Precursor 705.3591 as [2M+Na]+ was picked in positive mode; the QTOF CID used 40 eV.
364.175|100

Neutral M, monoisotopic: 341.1852
Based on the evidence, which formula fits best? C18H23N5O2
Fragmentation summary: 364.175 C18H23N5NaO2+
Degrees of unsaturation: 10
